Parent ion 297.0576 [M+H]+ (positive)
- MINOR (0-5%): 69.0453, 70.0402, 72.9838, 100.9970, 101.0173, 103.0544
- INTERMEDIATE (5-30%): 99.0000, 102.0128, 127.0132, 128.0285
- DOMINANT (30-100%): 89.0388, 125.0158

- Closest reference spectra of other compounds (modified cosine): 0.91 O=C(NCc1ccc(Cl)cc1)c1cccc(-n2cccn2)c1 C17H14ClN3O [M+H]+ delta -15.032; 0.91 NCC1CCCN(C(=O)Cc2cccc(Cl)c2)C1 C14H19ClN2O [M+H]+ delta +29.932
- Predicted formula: C12H13ClN4OS
- Interpreted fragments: 128.0285 C4H6N3S+, 125.0158 C7H6Cl+, 102.0128 C2H4N3S+, 89.0388 C7H5+, 70.0402 C2H4N3+
- Do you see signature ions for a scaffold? 125.0158 = chlorobenzyl
- Detected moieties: amide, thioether, benzene ring, aryl chloride
- SMILES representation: CC(Sc1nnc[nH]1)C(=O)NCc1ccc(Cl)cc1
- Name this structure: N-[(4-chlorophenyl)methyl]-2-(4H-1,2,4-triazol-3-ylsulfanyl)propanamide
- Instrument: Bruker timsTOF Pro 2
- Which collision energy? 60 eV
- Collision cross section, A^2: 172.0
